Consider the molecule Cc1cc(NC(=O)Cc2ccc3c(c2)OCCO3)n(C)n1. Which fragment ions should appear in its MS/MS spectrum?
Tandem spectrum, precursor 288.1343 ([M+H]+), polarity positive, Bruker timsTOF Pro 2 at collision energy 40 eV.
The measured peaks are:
(149.0601 42) (C9H9O2+)
(138.0665 8) (C6H8N3O+)
(123.0445 3) (C7H7O2+)
(121.0652 3) (C8H9O+)
(112.0874 100) (C5H10N3+)
(97.0638 9)
(95.0609 8) (C5H7N2+)
CCS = 171.1
